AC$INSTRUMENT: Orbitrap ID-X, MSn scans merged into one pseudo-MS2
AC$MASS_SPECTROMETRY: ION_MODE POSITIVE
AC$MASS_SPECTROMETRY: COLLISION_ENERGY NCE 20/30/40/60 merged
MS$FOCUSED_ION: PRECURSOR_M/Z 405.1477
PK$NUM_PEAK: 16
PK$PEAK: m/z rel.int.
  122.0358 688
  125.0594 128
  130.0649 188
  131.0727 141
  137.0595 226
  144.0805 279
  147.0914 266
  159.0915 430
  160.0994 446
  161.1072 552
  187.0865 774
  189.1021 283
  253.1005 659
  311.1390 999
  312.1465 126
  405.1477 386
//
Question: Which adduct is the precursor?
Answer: [M+H]+
Question: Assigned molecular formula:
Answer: C20H24N2O5S
Question: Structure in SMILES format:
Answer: CCS(=O)(=O)N1CCCc2cc(NC(=O)COc3ccccc3OC)ccc21
